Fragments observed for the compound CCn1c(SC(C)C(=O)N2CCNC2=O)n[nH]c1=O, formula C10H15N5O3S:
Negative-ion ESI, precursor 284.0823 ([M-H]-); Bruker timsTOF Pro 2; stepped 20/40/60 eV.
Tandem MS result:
s >30%: 143.016 [C6H7O2S-]	284.083 [C10H14N5O3S-]
m 5-30%: 103.034 [C3H7N2S-]	241.077 [C9H13N4O2S-]
w <5%: 71.979	101.018 [C3H5N2S-]	180.042
CCS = 166.3
